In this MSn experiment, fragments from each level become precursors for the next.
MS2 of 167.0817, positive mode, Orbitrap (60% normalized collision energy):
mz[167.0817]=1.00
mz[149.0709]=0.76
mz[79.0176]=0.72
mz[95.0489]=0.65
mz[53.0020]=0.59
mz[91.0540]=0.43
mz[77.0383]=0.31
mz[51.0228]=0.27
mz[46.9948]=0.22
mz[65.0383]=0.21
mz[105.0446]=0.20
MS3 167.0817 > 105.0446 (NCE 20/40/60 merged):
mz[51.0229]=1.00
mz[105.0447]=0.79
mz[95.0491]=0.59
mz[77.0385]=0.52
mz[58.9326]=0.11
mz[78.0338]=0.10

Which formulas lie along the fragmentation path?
C8H11N2O2+ -(C2H6O2)-> C6H5N2+
Q: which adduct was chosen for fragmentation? [M+H]+. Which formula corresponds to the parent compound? C8H10N2O2. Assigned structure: OC(=O)c1cc2n(n1)CCCC2.
